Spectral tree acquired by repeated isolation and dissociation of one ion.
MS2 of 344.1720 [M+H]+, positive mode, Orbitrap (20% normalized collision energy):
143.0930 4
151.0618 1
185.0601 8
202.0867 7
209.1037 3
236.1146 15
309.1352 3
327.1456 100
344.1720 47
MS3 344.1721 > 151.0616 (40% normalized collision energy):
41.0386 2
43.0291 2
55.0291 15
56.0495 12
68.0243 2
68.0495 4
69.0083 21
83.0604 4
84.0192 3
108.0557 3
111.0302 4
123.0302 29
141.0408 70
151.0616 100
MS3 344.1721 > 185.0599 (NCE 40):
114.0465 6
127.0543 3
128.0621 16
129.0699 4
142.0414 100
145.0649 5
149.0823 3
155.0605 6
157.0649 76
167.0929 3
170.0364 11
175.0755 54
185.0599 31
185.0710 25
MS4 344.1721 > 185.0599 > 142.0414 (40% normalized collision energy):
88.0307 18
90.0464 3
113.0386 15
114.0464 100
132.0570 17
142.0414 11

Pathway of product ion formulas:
C17H22N5O3+ -(C11H15NO2)-> C6H7N4O+
C17H22N5O3+ -(C5H13N5O)-> C12H9O2+ -(C2H3O)-> C10H6O+
Q: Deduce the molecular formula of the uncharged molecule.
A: C17H21N5O3
Q: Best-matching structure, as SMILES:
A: O(C)c1ccc(C2C(C(N)=O)=C(C)Nc3nc(CCCO)nn32)cc1
